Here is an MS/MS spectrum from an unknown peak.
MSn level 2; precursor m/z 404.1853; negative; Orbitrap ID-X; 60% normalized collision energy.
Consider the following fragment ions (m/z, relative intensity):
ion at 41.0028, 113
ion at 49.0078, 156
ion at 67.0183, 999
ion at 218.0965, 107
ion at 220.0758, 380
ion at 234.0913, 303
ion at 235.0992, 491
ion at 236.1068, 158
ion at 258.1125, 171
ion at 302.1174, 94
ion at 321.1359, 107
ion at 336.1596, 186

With [M-H]- as the ion type, we get M = 404.1853 + 1.0073 = 405.1926.
Against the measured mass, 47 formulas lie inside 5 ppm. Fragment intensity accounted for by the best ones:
C18H24FN7O3 +0.3 ppm, 100%
C19H28N5O3P -1.0 ppm, 100%
C23H29F2NOS -3.0 ppm, 97%
C17H28F5NO4 -3.1 ppm, 90%
C25H27NO4 -3.5 ppm, 100%
Parsimony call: C25H27NO4 (-3.5 ppm, RDBE 13) beats C18H24FN7O3, which covers the fragments equally but needs more heteroatom kinds.
Can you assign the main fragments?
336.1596 C21H22NO3-, loss of C4H4O
258.1125 C15H16NO3-, loss of C10H10O
234.0913 C16H12NO-, loss of C9H14O3
220.0758 C15H10NO-, loss of C10H16O3
67.0183 C4H3O-, loss of C21H23NO3
The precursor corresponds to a C25H27NO4 species with structure CCCCOC(=O)C1=C(C)NC2=C(C(=O)CC(c3ccccc3)C2)C1c1ccco1.
